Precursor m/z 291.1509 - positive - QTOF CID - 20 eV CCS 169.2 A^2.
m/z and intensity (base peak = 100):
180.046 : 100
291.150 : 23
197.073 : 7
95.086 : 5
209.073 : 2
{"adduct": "[M+H-CH3OH]+", "formula": "C17H23FN2O3", "smiles": "Fc1ccc(C(=O)NC2CC(C)(OC)C2(C)C)cc1NC(C)=O"}
